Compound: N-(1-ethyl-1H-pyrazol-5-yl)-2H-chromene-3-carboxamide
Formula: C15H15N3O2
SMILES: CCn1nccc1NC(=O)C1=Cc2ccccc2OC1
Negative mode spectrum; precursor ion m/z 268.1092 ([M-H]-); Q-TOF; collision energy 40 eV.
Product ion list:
131.0505:999 130.0426:131 117.0349:62 103.0551:60 93.0348:57
